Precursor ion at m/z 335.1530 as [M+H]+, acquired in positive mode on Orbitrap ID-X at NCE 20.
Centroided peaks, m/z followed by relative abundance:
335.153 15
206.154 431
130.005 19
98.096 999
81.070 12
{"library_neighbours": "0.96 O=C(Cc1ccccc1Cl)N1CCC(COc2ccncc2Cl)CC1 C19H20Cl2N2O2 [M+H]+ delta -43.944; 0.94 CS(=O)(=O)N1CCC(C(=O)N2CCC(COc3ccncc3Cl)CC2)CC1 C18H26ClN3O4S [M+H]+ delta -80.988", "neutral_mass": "334.1448", "formula": "C18H23ClN2O2", "fragments": "206.154 C13H20NO+; 98.096 C6H12N+", "smiles": "O=C(C1CC=CCC1)N1CCC(COc2ccncc2Cl)CC1", "name": "3-chloro-4-{[1-(cyclohex-3-ene-1-carbonyl)piperidin-4-yl]methoxy}pyridine"}
